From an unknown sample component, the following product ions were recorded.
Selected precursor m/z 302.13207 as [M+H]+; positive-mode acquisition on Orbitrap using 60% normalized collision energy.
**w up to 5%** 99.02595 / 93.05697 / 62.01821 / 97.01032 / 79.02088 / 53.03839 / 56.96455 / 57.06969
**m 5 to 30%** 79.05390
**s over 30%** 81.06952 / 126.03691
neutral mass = 301.1249
precursor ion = C16H20N3OS+
fragments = 126.03691 C6H8NS+, 81.06952 C6H9+, 79.05390 C6H7+
formula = C16H19N3OS
rdbe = 9
groups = amide; thiophene; pyrazole
smiles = O=C(NCC(c1ccsc1)n1cccn1)C1CC=CCC1
